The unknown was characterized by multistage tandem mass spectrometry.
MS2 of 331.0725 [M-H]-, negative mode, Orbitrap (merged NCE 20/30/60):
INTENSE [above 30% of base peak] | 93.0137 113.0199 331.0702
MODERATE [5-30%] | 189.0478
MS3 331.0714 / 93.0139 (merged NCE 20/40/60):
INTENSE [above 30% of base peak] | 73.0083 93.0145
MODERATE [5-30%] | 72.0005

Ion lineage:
C17H13F2N2OS-, minus C11H11FN2OS gives C6H2F-
Question: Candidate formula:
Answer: C17H14F2N2OS
Question: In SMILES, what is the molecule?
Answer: CC1CCc2sc(NC(=O)c3c(F)cccc3F)c(C#N)c2C1
